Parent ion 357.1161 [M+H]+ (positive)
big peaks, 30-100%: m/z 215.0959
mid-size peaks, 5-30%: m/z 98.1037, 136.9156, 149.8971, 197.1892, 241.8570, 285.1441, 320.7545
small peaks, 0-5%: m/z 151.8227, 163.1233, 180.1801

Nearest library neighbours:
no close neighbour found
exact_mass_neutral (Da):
356.1085
From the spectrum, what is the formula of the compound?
C18H14F2N4O2
Q: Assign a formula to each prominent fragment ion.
215.0959 C13H12FN2+
What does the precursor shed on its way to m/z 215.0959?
C5H3FN2O2
Canonical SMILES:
O=C(Nc1cccc(OC(F)F)c1)c1cccc(Nc2cnccn2)c1
Instrument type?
Bruker timsTOF Pro 2
Collision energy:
stepped 20/40/60 eV
CCS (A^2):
204.3
